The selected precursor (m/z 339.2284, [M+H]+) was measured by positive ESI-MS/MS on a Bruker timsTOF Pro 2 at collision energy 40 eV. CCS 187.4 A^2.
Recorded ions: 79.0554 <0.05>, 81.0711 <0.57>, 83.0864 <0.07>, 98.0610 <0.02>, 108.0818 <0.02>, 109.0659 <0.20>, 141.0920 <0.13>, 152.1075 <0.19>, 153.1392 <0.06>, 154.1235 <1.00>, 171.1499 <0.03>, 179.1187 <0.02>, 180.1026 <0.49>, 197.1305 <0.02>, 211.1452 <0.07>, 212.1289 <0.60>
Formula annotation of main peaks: 212.1289 C11H18NO3+; 180.1026 C10H14NO2+; 154.1235 C9H16NO+; 152.1075 C9H14NO+; 141.0920 C8H13O2+; 109.0659 C7H9O+; 83.0864 C6H11+; 81.0711 C6H9+
Neutral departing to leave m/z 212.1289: C7H13NO
Which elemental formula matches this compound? C18H30N2O4
RDBE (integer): 5
Structural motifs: ester, amide, methoxy
Translate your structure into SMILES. COC(=O)C1CCC(C(=O)NCCNC(=O)CC2CCCC2)CC1
